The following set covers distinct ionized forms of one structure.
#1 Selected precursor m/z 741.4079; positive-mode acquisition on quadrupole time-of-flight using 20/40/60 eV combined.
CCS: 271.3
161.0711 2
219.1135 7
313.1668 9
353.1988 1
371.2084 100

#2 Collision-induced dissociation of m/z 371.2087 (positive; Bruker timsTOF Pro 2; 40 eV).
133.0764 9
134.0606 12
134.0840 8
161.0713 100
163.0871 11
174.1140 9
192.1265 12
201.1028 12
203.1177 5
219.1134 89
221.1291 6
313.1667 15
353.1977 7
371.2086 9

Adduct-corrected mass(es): 370.2003 from 741.4079 as [2M+H]+, 370.2014 from 371.2087 as [M+H]+.
Provide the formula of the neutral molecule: C20H26N4O3. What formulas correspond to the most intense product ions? from the [M+H]+ precursor, 313.1667 C17H21N4O2+; 219.1134 C12H15N2O2+; 201.1028 C12H13N2O+; 161.0713 C9H9N2O+; 134.0606 C8H8NO+. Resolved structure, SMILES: Cc1cc(C2CCCN2C(=O)c2ccc(N3CC(C)OC(C)C3)nc2)on1. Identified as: 2,6-dimethyl-4-{5-[2-(3-methyl-1,2-oxazol-5-yl)pyrrolidine-1-carbonyl]pyridin-2-yl}morpholine.
